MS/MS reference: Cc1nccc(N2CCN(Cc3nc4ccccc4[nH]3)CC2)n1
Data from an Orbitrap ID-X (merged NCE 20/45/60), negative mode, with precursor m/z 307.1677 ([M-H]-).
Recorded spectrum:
108.0563 0.34
130.0531 0.45
131.0609 0.06
172.0874 0.10
177.1140 0.07
186.1030 0.06
307.1677 1.00
